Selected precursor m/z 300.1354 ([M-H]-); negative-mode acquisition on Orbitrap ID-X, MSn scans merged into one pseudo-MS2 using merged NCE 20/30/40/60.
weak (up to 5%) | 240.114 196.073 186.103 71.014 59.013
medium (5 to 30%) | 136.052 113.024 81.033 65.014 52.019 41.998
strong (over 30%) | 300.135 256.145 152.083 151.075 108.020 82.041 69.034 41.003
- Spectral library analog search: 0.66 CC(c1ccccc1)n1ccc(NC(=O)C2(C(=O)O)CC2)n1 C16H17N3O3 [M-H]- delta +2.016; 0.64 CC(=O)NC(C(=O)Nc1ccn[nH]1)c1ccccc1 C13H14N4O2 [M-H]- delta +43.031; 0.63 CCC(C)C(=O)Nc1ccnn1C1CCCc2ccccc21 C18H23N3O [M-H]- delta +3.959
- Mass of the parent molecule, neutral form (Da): 301.1426
- Write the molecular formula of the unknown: C16H19N3O3
- Fragment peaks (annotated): 151.075 C7H9N3O-, 108.020 C4H2N3O-, 82.041 C3H4N3-
- Which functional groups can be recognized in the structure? carboxylic acid; amide; benzene ring; pyrazole
- Can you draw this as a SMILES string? Cc1ccccc1Cn1ccc(NC(=O)CCCC(=O)O)n1
- Compound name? 5-{[1-(2-methylbenzyl)-1H-pyrazol-3-yl]amino}-5-oxopentanoic acid
